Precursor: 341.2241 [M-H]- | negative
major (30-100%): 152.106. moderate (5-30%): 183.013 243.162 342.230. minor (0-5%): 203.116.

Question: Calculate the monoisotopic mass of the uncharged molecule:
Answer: 342.2307
Question: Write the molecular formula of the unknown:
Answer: C21H30N2O2
Question: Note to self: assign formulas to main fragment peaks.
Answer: 243.162 C16H21NO-, 203.116 C12H15N2O-, 152.106 C9H14NO-
Question: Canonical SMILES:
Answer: CCC(C)NC(=O)c1cccc(CNC(=O)CC2CC3CCC2C3)c1
Question: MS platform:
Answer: Bruker timsTOF Pro 2
Question: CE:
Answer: 40 eV
Question: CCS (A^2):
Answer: 190.6
